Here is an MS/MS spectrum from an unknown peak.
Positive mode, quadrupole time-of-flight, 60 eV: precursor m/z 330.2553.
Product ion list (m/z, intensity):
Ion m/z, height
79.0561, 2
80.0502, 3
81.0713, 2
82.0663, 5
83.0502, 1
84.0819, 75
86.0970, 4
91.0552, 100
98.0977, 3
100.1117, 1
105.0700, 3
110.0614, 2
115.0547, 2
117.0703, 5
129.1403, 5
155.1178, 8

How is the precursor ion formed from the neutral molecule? [M+H]+. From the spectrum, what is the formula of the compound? C20H31N3O. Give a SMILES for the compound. C1CN(C(=O)NC2CCCC2Cc2ccccc2)CC1CN(C)C.
